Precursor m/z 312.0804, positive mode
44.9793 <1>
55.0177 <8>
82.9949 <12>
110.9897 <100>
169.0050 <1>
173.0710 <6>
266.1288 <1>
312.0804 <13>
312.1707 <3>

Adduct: [M+H]+
Formula: C16H13N3O2S
Precursor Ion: C16H14N3O2S+
Rdbe: 12
Groups: amide; benzene ring; thiophene
Smiles: c1(C2CN(C(=O)c3cccs3)C2)nc(-c2ccccc2)no1
Instrument: Orbitrap ID-X, MSn scans merged into one pseudo-MS2
Collision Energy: stepped or merged NCE 20/30/40/60
